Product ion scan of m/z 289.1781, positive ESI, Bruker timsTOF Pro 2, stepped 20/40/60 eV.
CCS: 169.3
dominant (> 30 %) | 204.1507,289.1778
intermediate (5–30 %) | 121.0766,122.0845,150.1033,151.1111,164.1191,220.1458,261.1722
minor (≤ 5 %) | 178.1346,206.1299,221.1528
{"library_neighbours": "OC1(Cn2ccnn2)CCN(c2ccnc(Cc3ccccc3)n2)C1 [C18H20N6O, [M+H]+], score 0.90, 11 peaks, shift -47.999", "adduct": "[M+H]+", "candidate_formulas": "C13H24F4O2 (-1.5 ppm), C14H20N6O (+3.3 ppm), C16H26F2S (-5.2 ppm); 15 CHNOPSFCl formulas within 10 ppm", "formula": "C14H20N6O", "precursor_ion": "C14H21N6O+", "fragments": "204.1507 C12H18N3+; 164.1191 C9H14N3+; 150.1033 C8H12N3+", "name": "1-(2-ethyl-6-methylpyrimidin-4-yl)-3-[(1H-1,2,3-triazol-1-yl)methyl]pyrrolidin-3-ol", "smiles": "CCc1nc(C)cc(N2CCC(O)(Cn3ccnn3)C2)n1"}
